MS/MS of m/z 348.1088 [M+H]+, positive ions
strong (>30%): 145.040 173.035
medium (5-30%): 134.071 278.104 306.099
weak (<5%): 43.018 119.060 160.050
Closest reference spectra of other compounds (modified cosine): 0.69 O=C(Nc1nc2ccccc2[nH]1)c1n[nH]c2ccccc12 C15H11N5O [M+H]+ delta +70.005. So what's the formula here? C18H13N5O3. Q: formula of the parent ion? C18H14N5O3+. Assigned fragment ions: 306.099 C16H12N5O2+, 173.035 C9H5N2O2+, 145.040 C8H5N2O+, 134.071 C7H8N3+, 119.060 C7H7N2+. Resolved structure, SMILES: Cc1nc(-c2cccc(NC(=O)c3ccc(-c4ncon4)cc3)c2)no1. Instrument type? Orbitrap ID-X. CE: NCE 30%.
